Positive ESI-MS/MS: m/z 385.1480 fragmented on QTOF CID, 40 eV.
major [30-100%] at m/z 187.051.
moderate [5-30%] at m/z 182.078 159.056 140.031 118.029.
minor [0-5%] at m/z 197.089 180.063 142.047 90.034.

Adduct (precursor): [M+H]+. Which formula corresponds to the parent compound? C20H18F2N4O2. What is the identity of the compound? N-[1-(2,6-difluorophenyl)pyrrolidin-3-yl]-3-(5-methyl-1,3,4-oxadiazol-2-yl)benzamide. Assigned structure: Cc1nnc(-c2cccc(C(=O)NC3CCN(c4c(F)cccc4F)C3)c2)o1.
